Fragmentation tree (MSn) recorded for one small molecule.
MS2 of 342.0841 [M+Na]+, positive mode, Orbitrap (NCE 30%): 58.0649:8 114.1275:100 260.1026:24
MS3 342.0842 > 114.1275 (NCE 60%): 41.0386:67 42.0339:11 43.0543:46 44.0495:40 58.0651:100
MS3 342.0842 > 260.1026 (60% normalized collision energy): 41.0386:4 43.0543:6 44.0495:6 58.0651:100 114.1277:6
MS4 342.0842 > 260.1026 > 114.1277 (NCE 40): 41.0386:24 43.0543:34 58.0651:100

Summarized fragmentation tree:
C9H23NNaO7P2+ -(C2H7NaO7P2)-> C7H16N+
C9H23NNaO7P2+ -(H3O3P)-> C9H20NNaO4P+ -(C2H4NaO4P)-> C7H16N+
Question: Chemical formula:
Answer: C9H23NO7P2
Question: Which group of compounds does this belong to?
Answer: Organic phosphonic acids and derivatives / Bisphosphonates
Question: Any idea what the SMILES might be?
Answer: CCCCCN(C)CCC(O)(P(=O)(O)O)P(=O)(O)O
Question: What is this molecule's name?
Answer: Ibandronic Acid
